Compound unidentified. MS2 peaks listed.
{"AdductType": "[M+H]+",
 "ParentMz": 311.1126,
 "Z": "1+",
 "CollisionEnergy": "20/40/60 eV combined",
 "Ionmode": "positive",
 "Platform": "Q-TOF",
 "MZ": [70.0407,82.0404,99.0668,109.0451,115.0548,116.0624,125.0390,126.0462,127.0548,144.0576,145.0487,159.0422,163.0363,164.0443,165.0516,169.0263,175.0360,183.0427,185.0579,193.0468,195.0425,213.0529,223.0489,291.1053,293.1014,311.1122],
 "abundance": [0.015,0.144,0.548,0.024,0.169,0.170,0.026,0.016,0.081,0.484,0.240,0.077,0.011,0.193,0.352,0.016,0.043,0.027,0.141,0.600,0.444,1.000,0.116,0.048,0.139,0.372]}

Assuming [M+H]+, subtracting the adduct gives 311.1126 - 1.0073 = 310.1053 Da for the neutral.
47 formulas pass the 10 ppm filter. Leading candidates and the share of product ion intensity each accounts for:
C9H19FN6OS2 +2.4 ppm, 96%
C9H19N4O6P +3.6 ppm, 92%
C14H13F3N4O +3.8 ppm, 95%
C12H10N10O +4.6 ppm, 94%
C9H19FN6OS2 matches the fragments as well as C14H13F3N4O; still, the formula is C14H13F3N4O (+3.8 ppm, RDBE 9).
Peak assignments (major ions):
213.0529 C11H8F3O+, loss of C3H6N4
195.0425 C11H6F3+, loss of C3H8N4O
193.0468 C11H7F2O+, loss of C3H7FN4
115.0548 C9H7+, loss of C5H7F3N4O
99.0668 C3H7N4+, loss of C11H7F3O
Everything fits O=C(NCc1nnc[nH]1)C1CC1c1cccc(C(F)(F)F)c1, a C14H13F3N4O molecule.
